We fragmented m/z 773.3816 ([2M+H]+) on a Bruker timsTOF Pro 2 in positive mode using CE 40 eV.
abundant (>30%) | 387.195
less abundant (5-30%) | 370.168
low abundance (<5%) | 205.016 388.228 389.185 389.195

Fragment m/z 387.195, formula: C21H28ClN4O+. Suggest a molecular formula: C21H27ClN4O. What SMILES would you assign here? CC(C)(C)n1cc(C(=O)NC2CC3CCC(C2)N3)c(-c2ccccc2Cl)n1.
